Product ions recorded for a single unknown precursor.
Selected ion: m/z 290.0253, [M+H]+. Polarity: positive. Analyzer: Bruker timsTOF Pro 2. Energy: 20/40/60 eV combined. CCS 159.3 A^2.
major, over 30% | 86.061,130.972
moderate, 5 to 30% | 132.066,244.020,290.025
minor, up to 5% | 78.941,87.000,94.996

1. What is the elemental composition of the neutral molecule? C11H12ClNO4S
2. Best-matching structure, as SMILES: O=C(O)C1CN(C(=O)Cc2ccc(Cl)s2)CCO1
